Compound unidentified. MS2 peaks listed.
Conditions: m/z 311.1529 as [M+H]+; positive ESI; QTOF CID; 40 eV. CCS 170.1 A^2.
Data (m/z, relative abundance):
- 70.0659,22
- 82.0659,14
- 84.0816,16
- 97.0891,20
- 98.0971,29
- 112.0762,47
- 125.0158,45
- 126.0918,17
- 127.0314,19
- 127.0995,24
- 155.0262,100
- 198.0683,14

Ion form [M+H]+; neutral M computed as 311.1529 - 1.0073 = 310.1456.
formula_candidates=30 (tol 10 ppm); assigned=C16H23ClN2O2; error=+2.6 ppm; rdbe=6
Formulas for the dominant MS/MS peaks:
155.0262 C8H8ClO+, loss of C8H16N2O
127.0995 C7H13NO+, loss of C9H11ClNO
125.0158 C7H6Cl+, loss of C9H18N2O2; chlorobenzyl
112.0762 C6H10NO+, loss of C10H14ClNO
98.0971 C6H12N+, loss of C10H12ClNO2
Taken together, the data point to 2-(3-chloro-2-methylphenoxy)-1-{3-[(methylamino)methyl]piperidin-1-yl}ethan-1-one (C16H23ClN2O2; CNCC1CCCN(C(=O)COc2cccc(Cl)c2C)C1).
